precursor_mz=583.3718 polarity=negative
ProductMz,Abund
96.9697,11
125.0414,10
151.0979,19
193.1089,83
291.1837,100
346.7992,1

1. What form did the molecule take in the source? [2M-H]-
2. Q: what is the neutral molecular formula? C15H24N4O2
3. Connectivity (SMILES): O=C(CC1(O)CCCCC1)N1CCCCC1c1nc[nH]n1
4. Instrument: Bruker timsTOF Pro 2
5. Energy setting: stepped 20/40/60 eV
6. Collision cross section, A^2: 231.9
